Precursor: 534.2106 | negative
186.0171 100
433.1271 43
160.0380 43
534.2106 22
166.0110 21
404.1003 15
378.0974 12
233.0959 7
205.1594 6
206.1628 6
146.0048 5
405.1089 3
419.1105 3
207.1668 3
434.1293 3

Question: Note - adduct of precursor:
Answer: [M-H]-
Question: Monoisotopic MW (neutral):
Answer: 535.2195
Question: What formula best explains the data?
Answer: C29H28F3N5O2
Question: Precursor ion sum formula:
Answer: C29H27F3N5O2-
Question: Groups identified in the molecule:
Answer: amide, tertiary amine, benzene ring, morpholine, pyrimidine, trifluoromethyl
Question: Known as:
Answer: AMG-47a
Question: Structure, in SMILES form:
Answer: Cc1ccc(C(=O)Nc2cccc(C(F)(F)F)c2)cc1-c1ccc2nc(NCCN3CCOCC3)ncc2c1
Question: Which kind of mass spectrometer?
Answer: Orbitrap ID-X
Question: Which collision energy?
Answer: NCE 60
